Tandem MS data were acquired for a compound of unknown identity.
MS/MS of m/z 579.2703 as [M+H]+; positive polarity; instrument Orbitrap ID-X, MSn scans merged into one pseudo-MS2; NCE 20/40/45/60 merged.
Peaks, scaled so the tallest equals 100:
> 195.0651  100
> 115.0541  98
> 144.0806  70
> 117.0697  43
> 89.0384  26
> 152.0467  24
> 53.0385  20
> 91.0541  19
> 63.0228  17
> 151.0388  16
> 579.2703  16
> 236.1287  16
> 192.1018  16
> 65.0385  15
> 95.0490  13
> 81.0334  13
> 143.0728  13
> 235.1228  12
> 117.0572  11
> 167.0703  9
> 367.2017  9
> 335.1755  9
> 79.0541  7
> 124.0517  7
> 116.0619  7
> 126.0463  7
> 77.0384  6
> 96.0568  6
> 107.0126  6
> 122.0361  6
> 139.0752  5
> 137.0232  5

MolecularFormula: C32H38N2O8
Predicted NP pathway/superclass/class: Alkaloids > Tryptophan alkaloids
Structure, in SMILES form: COC(=O)C1C2CC3c4[nH]c5ccccc5c4CCN3CC2CC(OC(=O)c2cc(OC)c(OC)c(OC)c2)C1OC
Exam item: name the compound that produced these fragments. Deserpidine
Where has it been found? Rauvolfia tetraphylla, Rauvolfia serpentina
